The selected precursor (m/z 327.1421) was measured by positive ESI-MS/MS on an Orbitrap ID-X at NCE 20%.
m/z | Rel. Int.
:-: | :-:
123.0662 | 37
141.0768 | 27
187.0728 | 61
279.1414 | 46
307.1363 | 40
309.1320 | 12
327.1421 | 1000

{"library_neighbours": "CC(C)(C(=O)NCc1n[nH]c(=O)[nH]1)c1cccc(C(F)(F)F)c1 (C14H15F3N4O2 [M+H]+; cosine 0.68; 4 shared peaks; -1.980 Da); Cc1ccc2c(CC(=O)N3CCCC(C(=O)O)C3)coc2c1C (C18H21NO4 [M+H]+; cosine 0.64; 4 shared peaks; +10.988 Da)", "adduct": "[M+H]+", "candidate_formulas": "C9H19FN6O6 (-0.6 ppm), C17H23FO3S (-1.1 ppm), C18H16F2N4 (+1.6 ppm), C15H17F3N4O (-1.9 ppm), C20H22O2S (+2.4 ppm); 24 CHNOPSFCl formulas within 5 ppm", "formula": "C15H17F3N4O", "rdbe": "8", "smiles": "Cc1nc(NC(=O)C(C)(C)c2cccc(C(F)(F)F)c2)nn1C"}
